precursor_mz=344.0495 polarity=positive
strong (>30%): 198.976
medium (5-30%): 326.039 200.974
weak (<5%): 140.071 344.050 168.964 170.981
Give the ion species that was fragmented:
[M+H]+
Deduce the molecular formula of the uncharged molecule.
C14H18BrNO4
Determine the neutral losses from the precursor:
H2O (water) to 326.039
Library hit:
5-{[(5-bromo-2-methoxyphenyl)methyl]carbamoyl}pentanoic acid
Report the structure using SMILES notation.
c1c(Br)ccc(OC)c1CNC(=O)CCCCC(=O)O
Which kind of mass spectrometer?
Bruker timsTOF Pro 2
CE:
20 eV
Collision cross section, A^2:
240.0
